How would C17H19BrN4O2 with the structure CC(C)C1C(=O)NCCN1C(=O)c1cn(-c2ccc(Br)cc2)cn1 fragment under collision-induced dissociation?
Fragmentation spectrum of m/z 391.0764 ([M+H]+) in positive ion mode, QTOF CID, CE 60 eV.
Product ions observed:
- Abundant [above 30% of base peak]: 142.053 [C9H6N2+]	169.064	170.048 [C10H6N2O+]	247.982 [C10H7BrN3+]	248.966 [C10H6BrN2O+]
- Less abundant [5-30%]: 115.042 [C8H5N+]	181.960	193.960
Collision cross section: 189.3
